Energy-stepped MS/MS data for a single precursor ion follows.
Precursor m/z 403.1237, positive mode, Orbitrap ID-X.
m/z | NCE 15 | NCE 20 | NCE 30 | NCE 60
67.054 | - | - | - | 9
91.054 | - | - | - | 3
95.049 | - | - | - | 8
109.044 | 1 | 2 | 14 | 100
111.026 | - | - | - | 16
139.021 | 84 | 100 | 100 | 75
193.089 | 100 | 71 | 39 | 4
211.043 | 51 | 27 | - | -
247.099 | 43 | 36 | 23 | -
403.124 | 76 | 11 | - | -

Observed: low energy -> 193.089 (C9H10FN4+) base peak; high energy -> 109.044 (C7H6F+) base peak.
- which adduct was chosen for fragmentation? [M+H]+
- Exercise: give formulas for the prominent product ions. 247.099 C12H12FN4O+; 211.043 C10H11O3S+; 193.089 C9H10FN4+; 139.021 C7H7OS+; 111.026 C6H7S+; 109.044 C7H6F+
- Composition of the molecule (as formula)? C19H19FN4O3S
- What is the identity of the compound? N-{1-[(3-fluorophenyl)methyl]-1H-1,2,4-triazol-3-yl}-3-(4-methylbenzenesulfonyl)propanamide
- Resolved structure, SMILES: Cc1ccc(S(=O)(=O)CCC(=O)Nc2ncn(Cc3cccc(F)c3)n2)cc1
